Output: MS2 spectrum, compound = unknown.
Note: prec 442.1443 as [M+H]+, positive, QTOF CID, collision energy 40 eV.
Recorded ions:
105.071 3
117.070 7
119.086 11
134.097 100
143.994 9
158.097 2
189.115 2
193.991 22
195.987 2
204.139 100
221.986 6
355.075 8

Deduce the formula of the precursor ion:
C20H26F2N3O2S2+
MolecularFormula:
C20H25F2N3O2S2
Inferred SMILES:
Cc1ccc(C(CN2CCOCC2)NC(=O)Cc2sc(SC(F)F)nc2C)cc1
